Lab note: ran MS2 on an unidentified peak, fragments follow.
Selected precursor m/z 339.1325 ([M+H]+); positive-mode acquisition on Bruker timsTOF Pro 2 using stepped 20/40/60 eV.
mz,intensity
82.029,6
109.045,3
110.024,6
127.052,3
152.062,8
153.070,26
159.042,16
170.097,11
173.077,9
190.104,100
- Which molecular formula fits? C17H17F3N2O2
- Predicted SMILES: c1(C(F)(F)F)ccccc1C1CCCC1NC(=O)c1cc(C)no1
